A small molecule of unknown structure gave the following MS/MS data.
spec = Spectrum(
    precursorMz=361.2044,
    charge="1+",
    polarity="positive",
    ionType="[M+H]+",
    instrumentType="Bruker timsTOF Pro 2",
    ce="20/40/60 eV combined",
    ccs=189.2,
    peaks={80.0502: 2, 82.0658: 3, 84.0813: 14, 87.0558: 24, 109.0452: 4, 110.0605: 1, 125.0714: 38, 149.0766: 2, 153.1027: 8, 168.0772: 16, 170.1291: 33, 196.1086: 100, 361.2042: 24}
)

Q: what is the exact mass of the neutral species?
360.1962
The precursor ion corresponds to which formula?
C19H26FN4O2+
Interpreted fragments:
196.1086 C9H14N3O2+; 170.1291 C8H16N3O+; 168.0772 C7H10N3O2+; 153.1027 C8H13N2O+; 125.0714 C6H9N2O+; 109.0452 C7H6F+; 87.0558 C3H7N2O+; 84.0813 C5H10N+
Can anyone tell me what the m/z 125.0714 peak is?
C6H9N2O+
The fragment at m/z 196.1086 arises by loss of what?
C10H12FN
Is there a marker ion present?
109.0452 = fluorobenzyl; 84.0813 = tetrahydropyridinium (piperidine type)
What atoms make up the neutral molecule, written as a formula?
C19H25FN4O2
Rings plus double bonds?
9
Can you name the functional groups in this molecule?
urea, benzene ring, piperidine, aryl fluoride
Which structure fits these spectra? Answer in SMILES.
Fc1ccccc1C1CC(NC(=O)N2CCC(N3CCNC3=O)CC2)C1
Name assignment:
4-(2-oxoimidazolidin-1-yl)-N-[(1r,3r)-3-(2-fluorophenyl)cyclobutyl]piperidine-1-carboxamide
